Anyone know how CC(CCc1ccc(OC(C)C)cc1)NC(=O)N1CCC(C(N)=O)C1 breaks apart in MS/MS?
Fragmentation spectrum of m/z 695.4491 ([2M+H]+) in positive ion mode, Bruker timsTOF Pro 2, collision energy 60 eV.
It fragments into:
Ion m/z,Abund
70.0651,3
86.0617,8
98.0609,35
107.0499,11
115.0872,100
124.0401,5
141.0669,18
149.0965,6
158.0930,3
208.1707,2
Collision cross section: 264.2
